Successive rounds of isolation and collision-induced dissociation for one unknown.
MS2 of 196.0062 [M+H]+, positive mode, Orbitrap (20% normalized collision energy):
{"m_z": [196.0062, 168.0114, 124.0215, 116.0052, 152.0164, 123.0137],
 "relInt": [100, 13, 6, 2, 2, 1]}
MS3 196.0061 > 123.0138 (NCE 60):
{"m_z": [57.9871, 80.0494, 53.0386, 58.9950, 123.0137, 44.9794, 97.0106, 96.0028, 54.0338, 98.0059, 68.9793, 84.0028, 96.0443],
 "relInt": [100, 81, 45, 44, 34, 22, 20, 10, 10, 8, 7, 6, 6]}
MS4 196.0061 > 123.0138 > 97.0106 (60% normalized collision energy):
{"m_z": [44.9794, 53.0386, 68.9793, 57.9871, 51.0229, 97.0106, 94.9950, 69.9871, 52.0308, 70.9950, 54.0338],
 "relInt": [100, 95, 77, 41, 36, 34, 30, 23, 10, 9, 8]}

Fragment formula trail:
C8H6NO3S+ -(C2HO3)-> C6H5NS+ -(CN)-> C5H5S+
Predicted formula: C8H5NO3S
Q: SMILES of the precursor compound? O=C(O)c1cnc(-c2ccoc2)s1
What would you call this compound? 2-(furan-3-yl)-1,3-thiazole-5-carboxylic acid
